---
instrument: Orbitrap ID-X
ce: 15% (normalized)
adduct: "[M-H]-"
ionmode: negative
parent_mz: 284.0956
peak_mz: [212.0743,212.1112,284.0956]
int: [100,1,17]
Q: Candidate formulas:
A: C6H14ClF2N9 (0.0 ppm), C16H16ClN3 (-1.4 ppm), C13H19NO4S (-2.1 ppm); 11 CHNOPSFCl formulas within 5 ppm
Q: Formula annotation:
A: C13H19NO4S
Q: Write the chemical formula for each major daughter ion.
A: 212.0743 C10H14NO2S-
Q: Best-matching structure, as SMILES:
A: CCN(CCC(=O)O)S(=O)(=O)c1ccc(C)c(C)c1
